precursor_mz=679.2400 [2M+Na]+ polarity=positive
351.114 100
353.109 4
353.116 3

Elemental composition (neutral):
C18H20N2O2S
Which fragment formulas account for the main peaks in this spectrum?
351.114 C18H20N2NaO2S+
Instrument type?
Bruker timsTOF Pro 2
CE:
20/40/60 eV combined
Collision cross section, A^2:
269.2
